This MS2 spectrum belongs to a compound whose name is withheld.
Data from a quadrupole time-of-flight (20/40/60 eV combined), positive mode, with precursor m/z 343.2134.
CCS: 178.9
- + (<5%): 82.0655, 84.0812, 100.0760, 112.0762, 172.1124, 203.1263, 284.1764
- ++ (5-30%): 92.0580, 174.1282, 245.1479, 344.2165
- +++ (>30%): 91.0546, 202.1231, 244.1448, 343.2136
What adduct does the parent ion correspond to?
[M+H]+
The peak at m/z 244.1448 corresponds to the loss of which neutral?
C5H9NO
Class-specific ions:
91.0546 = benzyl/tropylium
Assigned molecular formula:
C19H26N4O2
IHD?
9
Which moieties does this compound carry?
amide; tertiary amine; benzene ring; piperidine
Proposed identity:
N-{2-[5-(1-benzylpiperidin-4-yl)-1,2,4-oxadiazol-3-yl]propan-2-yl}acetamide
Candidate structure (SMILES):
CC(=O)NC(C)(C)c1noc(C2CCN(Cc3ccccc3)CC2)n1
